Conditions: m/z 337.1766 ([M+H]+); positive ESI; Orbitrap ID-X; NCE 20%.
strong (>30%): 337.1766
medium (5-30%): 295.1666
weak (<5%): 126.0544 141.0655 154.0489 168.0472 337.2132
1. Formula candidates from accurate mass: C18H20N6O (-1.6 ppm), C20H23F3O (-2.3 ppm), C10H22ClFN10 (-2.4 ppm), C15H26F2N2O2S (+3.0 ppm); 20 CHNOPSFCl formulas within 5 ppm
2. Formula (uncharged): C18H20N6O
3. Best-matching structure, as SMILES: CCn1cnc2c(Nc3ccc(N(C(C)=O)C4CC4)cc3)ncnc21
